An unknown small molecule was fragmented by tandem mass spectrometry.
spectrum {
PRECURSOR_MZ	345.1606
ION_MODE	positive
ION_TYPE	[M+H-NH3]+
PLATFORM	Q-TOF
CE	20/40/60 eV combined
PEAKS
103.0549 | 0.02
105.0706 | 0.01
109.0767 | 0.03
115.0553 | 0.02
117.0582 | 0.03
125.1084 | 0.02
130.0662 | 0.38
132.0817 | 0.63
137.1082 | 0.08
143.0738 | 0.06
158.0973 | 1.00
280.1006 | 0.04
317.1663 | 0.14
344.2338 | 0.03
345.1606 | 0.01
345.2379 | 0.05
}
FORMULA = C22H23N3O2
SMILES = c12ccccc1n(CC)cc2CC(=O)N1Cc2ccccc2CC1C(N)=O
